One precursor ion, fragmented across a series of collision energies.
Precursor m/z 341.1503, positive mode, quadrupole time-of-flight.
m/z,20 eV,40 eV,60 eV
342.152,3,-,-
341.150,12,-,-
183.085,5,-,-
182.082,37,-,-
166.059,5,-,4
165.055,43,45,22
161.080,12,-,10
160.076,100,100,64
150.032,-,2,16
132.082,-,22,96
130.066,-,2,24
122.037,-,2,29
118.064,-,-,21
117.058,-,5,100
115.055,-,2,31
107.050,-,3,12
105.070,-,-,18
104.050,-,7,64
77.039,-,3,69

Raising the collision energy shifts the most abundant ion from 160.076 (C10H10NO+) to 117.058 (C8H7N+).
{"adduct": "[M+H]+", "fragments": "182.082 C9H12NO3+, 165.055 C9H9O3+, 160.076 C10H10NO+, 132.082 C9H10N+, 130.066 C9H8N+, 122.037 C7H6O2+, 117.058 C8H7N+, 115.055 C9H7+", "formula": "C19H20N2O4", "smiles": "COc1ccc(OC)c(C(=O)NC2CC(=O)N(c3ccccc3)C2)c1", "name": "2,5-dimethoxy-N-(5-oxo-1-phenylpyrrolidin-3-yl)benzamide"}
